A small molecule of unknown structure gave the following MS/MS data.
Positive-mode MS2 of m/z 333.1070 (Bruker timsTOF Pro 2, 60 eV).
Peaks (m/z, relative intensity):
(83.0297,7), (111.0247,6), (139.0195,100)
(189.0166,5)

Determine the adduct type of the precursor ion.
[M+H]+
How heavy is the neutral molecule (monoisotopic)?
332.0984
Which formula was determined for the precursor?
C14H16F3N2O4+
Assign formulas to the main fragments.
189.0166 C8H4F3O2+; 139.0195 C7H4FO2+; 83.0297 C5H4F+
What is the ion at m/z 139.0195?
C7H4FO2+
Which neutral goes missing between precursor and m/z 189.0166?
C6H12N2O2
Molecular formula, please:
C14H15F3N2O4
How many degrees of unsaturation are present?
7
Which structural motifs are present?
amide; alcohol; benzene ring; piperidine; aryl fluoride
Annotation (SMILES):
NC(=O)C1(O)CCN(C(=O)c2ccc(OC(F)F)cc2F)CC1
